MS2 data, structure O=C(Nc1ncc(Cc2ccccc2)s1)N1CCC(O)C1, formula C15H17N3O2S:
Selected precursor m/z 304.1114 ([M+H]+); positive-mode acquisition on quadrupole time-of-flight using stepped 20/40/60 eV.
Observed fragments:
217.0440 100%
304.1118 63%
88.0763 20%
91.0550 14%
114.0557 12%
191.0648 6%
86.0241 3%
CCS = 175.4
